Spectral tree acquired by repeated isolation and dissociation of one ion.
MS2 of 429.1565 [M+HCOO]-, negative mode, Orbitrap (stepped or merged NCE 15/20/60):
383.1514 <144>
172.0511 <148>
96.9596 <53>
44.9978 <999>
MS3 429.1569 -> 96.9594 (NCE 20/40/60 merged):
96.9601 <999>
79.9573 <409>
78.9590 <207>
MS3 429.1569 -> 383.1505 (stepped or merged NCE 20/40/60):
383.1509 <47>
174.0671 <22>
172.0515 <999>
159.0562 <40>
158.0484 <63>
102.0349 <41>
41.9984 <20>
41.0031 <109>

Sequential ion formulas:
C24H21N4O4- -(CH2O2)-> C23H19N4O2-
Assigned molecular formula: C23H20N4O2
Annotated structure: O=C(NCCCn1nc(-c2ccncc2)ccc1=O)c1ccc2ccccc2c1
